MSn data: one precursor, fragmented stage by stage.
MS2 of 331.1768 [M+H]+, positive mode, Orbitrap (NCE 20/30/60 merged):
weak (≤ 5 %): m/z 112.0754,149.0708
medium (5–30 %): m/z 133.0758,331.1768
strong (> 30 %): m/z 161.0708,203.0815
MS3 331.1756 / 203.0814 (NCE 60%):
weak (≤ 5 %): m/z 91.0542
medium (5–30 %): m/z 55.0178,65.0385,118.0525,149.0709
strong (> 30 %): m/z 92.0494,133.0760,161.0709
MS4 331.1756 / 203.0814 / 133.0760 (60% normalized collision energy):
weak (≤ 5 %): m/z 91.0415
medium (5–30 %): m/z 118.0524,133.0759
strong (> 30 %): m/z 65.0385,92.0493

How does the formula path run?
C17H23N4O3+, minus C6H12N2O gives C11H11N2O2+, minus C3H2O2 gives C8H9N2+
{"formula": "C17H22N4O3", "smiles": "Cn1c(=O)n(CCC(=O)N2CCCC(C(N)=O)C2)c2ccccc21"}
